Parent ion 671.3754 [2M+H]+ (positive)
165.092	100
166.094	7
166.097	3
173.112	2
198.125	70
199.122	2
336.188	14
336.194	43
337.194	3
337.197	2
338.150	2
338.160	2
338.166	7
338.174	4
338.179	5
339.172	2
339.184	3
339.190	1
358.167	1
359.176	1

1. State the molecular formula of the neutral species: C17H25N3O4
2. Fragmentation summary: 198.125 C9H16N3O2+, 165.092 C10H13O2+
3. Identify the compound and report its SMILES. CCN1CCN(C(=O)NC(C)c2ccc(OC)cc2OC)CC1=O
4. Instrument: Bruker timsTOF Pro 2
5. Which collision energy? 20 eV
6. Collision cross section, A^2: 248.2
